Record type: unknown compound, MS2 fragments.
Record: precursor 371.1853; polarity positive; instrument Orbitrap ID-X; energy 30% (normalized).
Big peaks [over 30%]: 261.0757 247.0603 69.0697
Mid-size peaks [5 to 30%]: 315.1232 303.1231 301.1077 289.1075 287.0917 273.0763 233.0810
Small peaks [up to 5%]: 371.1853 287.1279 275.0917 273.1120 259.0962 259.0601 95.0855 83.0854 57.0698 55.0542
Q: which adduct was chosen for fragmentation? [M+H]+
Composition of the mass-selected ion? C22H27O5+
Fragment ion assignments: 315.1232 C18H19O5+, 261.0757 C14H13O5+, 247.0603 C13H11O5+, 233.0810 C13H13O4+, 69.0697 C5H9+
Ion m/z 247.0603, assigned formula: C13H11O5+
Which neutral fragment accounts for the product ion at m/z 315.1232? C4H8
Substructure-indicative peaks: 69.0697 = prenyl cation
MolecularFormula: C22H26O5
Present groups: ketone, phenol, methoxy, benzene ring, prenyl
Best-matching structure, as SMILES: COC1=C(C)C(=O)c2c(cc(O)c3c2OC(C)C3(C)CCC=C(C)C)C1=O
Name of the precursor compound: Furaquinocin C
